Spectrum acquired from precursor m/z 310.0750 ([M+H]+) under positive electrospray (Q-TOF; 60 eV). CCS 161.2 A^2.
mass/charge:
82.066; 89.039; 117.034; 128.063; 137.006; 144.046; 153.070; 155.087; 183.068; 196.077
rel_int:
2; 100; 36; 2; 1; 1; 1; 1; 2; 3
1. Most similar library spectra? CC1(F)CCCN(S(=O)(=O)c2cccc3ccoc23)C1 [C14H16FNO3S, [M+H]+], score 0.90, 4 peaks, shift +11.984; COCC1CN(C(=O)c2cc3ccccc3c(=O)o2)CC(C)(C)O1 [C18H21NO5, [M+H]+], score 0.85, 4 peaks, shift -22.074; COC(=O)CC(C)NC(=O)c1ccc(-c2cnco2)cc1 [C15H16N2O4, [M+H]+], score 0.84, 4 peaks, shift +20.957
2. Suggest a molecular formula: C14H15NO5S
3. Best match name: rac-(3R,4R)-1-(1-benzofuran-7-sulfonyl)-4-methylpyrrolidine-3-carboxylic acid
4. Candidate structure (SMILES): C(=O)(O)C1CN(S(=O)(=O)c2cccc3ccoc23)CC1C
